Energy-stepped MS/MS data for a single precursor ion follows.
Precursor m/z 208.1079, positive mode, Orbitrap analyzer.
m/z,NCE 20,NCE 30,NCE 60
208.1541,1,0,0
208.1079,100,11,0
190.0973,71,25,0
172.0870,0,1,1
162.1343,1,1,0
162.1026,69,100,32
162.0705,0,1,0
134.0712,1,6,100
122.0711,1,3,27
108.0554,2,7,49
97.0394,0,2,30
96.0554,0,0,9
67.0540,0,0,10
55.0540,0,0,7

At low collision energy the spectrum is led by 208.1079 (C10H14N3O2+); at high energy, 134.0712 (C7H8N3+) takes over.
- Which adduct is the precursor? [M+H]+
- Major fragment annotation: 190.0973 C10H12N3O+; 162.1026 C9H12N3+; 134.0712 C7H8N3+; 122.0711 C6H8N3+; 108.0554 C5H6N3+
- Formula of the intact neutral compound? C10H13N3O2
- Name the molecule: 1-(pyrimidin-2-yl)piperidine-3-carboxylic acid
- Proposed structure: O=C(O)C1CCCN(c2ncccn2)C1
